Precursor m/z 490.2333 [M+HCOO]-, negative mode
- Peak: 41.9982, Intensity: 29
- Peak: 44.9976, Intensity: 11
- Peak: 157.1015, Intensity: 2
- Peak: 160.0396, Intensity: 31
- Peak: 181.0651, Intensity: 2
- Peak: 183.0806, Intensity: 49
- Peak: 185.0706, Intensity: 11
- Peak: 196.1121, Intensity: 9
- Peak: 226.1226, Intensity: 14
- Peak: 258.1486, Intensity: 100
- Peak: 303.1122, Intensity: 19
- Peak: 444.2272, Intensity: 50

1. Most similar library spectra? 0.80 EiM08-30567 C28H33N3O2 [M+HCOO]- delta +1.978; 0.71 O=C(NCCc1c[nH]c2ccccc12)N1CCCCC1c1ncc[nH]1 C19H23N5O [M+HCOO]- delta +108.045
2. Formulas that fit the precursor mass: C16H33F2N5O7 (+0.7 ppm), C19H41ClNO6P (-2.0 ppm), C19H38ClF2N3O2S (+2.2 ppm), C25H33F2N3S (-2.8 ppm), C27H31N3O3 (-3.2 ppm); 53 CHNOPSFCl formulas within 5 ppm
3. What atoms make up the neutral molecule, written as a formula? C27H31N3O3
4. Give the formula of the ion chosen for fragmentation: C28H32N3O5-
5. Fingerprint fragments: 41.9982 = cyanate
6. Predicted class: Isoquinolines and derivatives / Isoquinolones and derivatives
7. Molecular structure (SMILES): COCCN1C(=O)c2ccccc2C(C(=O)NCCc2c[nH]c3ccccc23)C12CCCC2
8. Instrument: Orbitrap ID-X, MSn scans merged into one pseudo-MS2
9. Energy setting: stepped or merged NCE 15/20/40/60
